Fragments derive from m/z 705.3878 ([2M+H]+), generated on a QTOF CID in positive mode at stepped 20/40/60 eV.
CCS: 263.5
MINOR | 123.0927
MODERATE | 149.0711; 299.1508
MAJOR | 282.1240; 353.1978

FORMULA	C20H24N4O2
FRAGMENTS	353.1978 C20H25N4O2+, 282.1240 C16H16N3O2+, 149.0711 C8H9N2O+
NAME	N-{5-[(cyclopropylmethyl)carbamoyl]-2-methylphenyl}-4H,5H,6H,7H-pyrazolo[1,5-a]pyridine-3-carboxamide
SMILES	Cc1ccc(C(=O)NCC2CC2)cc1NC(=O)c1cnn2c1CCCC2
